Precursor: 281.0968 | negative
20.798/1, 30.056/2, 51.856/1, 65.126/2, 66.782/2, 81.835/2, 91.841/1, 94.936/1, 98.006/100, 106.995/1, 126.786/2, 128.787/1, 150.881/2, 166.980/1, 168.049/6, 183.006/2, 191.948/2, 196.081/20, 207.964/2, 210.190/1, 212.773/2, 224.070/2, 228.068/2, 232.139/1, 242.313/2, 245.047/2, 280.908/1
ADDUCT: [M-H]-
CANDIDATE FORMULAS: C11H12F2N6O (0.0 ppm), C13H18N2O3S (+0.9 ppm), C11H20FO5P (+3.0 ppm), C8H13F3N6O2 (-4.0 ppm); 32 CHNOPSFCl formulas within 10 ppm
FORMULA: C13H18N2O3S
FRAGMENTS: 168.049 C8H10NOS-; 98.006 C4H4NS-
SMILES: Cc1nscc1C(=O)N1CCCCC1CCC(=O)O
INSTRUMENT: Bruker timsTOF Pro 2
COLLISION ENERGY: 60 eV
CCS: 174.3
